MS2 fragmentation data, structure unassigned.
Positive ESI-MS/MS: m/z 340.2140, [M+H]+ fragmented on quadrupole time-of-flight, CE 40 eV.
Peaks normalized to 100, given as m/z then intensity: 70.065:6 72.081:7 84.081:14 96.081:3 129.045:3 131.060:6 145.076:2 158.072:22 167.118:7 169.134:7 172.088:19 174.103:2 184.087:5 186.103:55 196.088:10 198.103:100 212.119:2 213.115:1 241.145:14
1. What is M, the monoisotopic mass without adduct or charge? 339.2059
2. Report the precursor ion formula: C19H26N5O+
3. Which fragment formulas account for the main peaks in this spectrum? 241.145 C14H17N4+; 198.103 C12H12N3+; 196.088 C12H10N3+; 186.103 C11H12N3+; 172.088 C10H10N3+; 167.118 C9H15N2O+; 158.072 C9H8N3+; 84.081 C5H10N+
4. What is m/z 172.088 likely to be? C10H10N3+
5. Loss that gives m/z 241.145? C5H9NO
6. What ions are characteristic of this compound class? 70.065 = pyrrolinium (proline/pyrrolidine immonium)
7. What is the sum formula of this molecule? C19H25N5O
8. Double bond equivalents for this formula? 10
9. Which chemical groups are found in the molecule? amide, tertiary amine, benzene ring, pyrrolidine
10. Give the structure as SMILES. O=C(CN1CCCN(c2cnc3ccccc3n2)CC1)N1CCCC1
11. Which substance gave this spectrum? 1-(pyrrolidin-1-yl)-2-[4-(quinoxalin-2-yl)-1,4-diazepan-1-yl]ethan-1-one
